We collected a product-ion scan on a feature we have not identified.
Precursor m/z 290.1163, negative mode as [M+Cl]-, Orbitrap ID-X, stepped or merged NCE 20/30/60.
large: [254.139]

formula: C13H21NO4
smiles: O=C(O)C1CCCC(C(=O)NCC2(CO)CC2)C1
